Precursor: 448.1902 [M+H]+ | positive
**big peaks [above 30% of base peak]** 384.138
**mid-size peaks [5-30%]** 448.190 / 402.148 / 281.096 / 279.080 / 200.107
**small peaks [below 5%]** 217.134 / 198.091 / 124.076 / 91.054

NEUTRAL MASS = 447.1828
FORMULA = C22H29N3O5S
FRAGMENTS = 402.148 C20H24N3O4S+; 384.138 C20H22N3O3S+; 200.107 C13H14NO+
RDBE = 10
SMILES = CCOC(=O)c1c(C)[nH]c(C)c1S(=O)(=O)N1CCC(C(=O)NCc2ccccc2)CC1
NAME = ETHYL 4-{[4-(BENZYLCARBAMOYL)PIPERIDIN-1-YL]SULFONYL}-2,5-DIMETHYL-1H-PYRROLE-3-CARBOXYLATE
INSTRUMENT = Orbitrap ID-X
COLLISION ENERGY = NCE 20
